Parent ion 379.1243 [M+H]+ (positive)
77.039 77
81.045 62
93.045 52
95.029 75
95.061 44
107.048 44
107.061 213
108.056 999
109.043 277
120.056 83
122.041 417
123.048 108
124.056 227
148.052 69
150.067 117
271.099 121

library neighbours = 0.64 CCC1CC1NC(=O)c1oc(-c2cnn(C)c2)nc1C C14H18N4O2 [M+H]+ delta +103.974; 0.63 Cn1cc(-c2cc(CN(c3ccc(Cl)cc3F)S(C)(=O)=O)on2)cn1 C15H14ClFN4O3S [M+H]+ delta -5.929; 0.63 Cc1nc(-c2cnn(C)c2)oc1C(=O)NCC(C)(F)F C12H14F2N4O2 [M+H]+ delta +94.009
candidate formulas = C15H26Cl2F2O4 (-1.6 ppm), C17H19FN4O3S (+2.2 ppm), C17H19F5N2S (-5.0 ppm), C12H22N6O4S2 (+7.0 ppm), C16H18F4N2O4 (-8.6 ppm); 141 CHNOPSFCl formulas within 10 ppm
formula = C17H19FN4O3S
fragments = 271.099 C14H12FN4O+, 150.067 C7H8N3O+, 124.056 C7H7FN+, 122.041 C7H5FN+, 108.056 C5H6N3+
diagnostic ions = 77.039 = phenyl
smiles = c1c(-c2cnn(C)c2)noc1CN(c1ccccc1F)S(=O)(=O)C(C)C
instrument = Bruker timsTOF Pro 2
collision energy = 60 eV
ccs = 189.8
